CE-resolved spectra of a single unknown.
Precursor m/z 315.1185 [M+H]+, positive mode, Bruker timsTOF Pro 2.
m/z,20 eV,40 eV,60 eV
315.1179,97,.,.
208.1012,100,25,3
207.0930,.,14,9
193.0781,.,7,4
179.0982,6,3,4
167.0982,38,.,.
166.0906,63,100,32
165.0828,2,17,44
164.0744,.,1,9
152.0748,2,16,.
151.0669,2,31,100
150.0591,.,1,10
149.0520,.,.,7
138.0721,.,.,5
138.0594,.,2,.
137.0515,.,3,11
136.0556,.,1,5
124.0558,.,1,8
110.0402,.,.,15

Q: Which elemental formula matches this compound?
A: C14H19FN2O3S
Q: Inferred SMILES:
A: CCCS(=O)(=O)CC(=O)N1CCN(C)c2cc(F)ccc21
Q: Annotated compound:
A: 1-(6-fluoro-4-methyl-1,2,3,4-tetrahydroquinoxalin-1-yl)-2-(propane-1-sulfonyl)ethan-1-one
